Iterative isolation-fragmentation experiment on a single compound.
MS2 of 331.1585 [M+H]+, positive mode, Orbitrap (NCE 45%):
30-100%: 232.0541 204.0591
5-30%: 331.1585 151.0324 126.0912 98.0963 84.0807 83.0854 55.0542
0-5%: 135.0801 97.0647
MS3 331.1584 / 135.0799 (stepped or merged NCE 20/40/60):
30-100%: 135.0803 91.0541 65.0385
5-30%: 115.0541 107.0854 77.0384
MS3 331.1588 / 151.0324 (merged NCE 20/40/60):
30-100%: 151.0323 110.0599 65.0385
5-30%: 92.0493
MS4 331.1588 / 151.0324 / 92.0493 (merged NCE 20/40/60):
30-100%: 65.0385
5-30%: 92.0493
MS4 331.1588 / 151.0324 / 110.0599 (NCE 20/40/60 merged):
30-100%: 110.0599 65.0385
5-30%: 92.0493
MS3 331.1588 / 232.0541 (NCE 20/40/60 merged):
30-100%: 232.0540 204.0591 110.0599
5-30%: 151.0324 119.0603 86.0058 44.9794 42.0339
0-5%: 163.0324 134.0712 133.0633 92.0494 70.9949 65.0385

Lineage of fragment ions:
C17H23N4OS+, minus C10H16N2O gives C7H7N2S+, minus CHNS gives C6H6N+
C17H23N4OS+, minus C6H13N gives C11H10N3OS+
Question: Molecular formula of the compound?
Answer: C17H22N4OS
Question: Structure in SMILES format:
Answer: Cc1ccnc(Nc2nc(C)c(C(=O)N3CCC(C)CC3)s2)c1
Question: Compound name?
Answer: 4-METHYL-N-[4-METHYL-5-(4-METHYLPIPERIDINE-1-CARBONYL)-1,3-THIAZOL-2-YL]PYRIDIN-2-AMINE
